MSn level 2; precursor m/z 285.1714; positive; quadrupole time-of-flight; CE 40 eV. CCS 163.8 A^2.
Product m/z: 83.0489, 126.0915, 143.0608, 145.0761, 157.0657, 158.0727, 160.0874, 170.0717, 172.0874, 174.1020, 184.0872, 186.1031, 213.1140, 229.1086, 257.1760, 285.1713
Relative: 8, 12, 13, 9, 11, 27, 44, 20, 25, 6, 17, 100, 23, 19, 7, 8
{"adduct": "[M+H]+", "formula": "C16H20N4O", "smiles": "CCCC1C(=O)NCCN1c1ncnc2cccc(C)c12", "name": "4-(5-methylquinazolin-4-yl)-3-propylpiperazin-2-one"}
